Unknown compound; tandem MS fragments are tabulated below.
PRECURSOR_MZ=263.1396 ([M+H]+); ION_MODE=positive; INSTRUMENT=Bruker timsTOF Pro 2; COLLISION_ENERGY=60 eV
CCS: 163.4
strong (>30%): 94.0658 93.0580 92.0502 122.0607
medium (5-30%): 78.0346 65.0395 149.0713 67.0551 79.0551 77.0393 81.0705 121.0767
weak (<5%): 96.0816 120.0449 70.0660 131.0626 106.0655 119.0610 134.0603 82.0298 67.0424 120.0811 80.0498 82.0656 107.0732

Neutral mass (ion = [M+H]+): 263.1396 - 1.0073 = 262.1323 Da.
13 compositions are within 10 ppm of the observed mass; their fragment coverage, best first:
C7H15FN8O2 +8.1 ppm, 95%
C14H18N2O3 +2.2 ppm, 93%
C8H19N6O2P +6.2 ppm, 92%
Result: C14H18N2O3 (+2.2 ppm, RDBE 7). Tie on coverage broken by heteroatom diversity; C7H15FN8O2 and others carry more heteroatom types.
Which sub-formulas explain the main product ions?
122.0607 C7H8NO+, loss of C7H11NO2
94.0658 C6H8N+, loss of C8H11NO3
93.0580 C6H7N+, loss of C8H12NO3
92.0502 C6H6N+, loss of C8H13NO3
78.0346 C5H4N+, loss of C9H15NO3
Fragment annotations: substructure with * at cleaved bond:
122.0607 *C(=O)c1cncc(C)c1
94.0658 *c1cncc(C)c1
93.0580 *c1cncc(C)c1
92.0502 *c1cncc(C)c1
It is 6-methyl-1-(5-methylpyridine-3-carbonyl)piperidine-3-carboxylic acid, C14H18N2O3; SMILES string Cc1cncc(C(=O)N2CC(C(=O)O)CCC2C)c1.
